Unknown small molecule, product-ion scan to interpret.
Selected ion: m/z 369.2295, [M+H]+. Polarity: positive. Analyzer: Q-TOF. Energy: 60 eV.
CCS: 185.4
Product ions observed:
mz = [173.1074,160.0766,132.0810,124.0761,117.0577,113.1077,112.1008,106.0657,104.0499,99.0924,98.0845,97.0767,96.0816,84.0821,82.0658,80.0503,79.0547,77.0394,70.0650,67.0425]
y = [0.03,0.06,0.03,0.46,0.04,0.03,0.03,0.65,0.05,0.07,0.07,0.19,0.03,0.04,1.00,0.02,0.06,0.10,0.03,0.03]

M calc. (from [M+H]+): 369.2295 - 1.0073 = 368.2222 Da
Got 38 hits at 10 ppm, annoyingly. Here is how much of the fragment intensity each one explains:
C18H29FN4O3 -0.4 ppm, 100%
C19H33N2O3P -1.8 ppm, 100%
C21H28N4O2 +2.7 ppm, 100%
C18H32N4O2S -6.4 ppm, 100%
Tied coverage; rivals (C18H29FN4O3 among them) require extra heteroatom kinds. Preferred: C21H28N4O2, +2.7 ppm, RDBE 10.
Fragment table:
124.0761 C7H10NO+, loss of C14H19N3O
106.0657 C7H8N+, loss of C14H21N3O2
99.0924 C5H11N2+, loss of C16H18N2O2
98.0845 C5H10N2+, loss of C16H19N2O2
97.0767 C5H9N2+, loss of C16H20N2O2
82.0658 C5H8N+, loss of C16H21N3O2
77.0394 C6H5+, loss of C15H24N4O2; phenyl
Annotated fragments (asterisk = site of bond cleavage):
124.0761 *CCc1c(C)noc1C
106.0657 *CN(*)c1ccccc1
99.0924 *CN1CCN(*)CC1
98.0845 *CN1CCN(*)CC1
The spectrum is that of 3-{4-[2-(3,5-dimethyl-1,2-oxazol-4-yl)ethyl]piperazin-1-yl}-1-phenylpyrrolidin-2-one, C21H28N4O2, SMILES Cc1noc(C)c1CCN1CCN(C2CCN(c3ccccc3)C2=O)CC1.
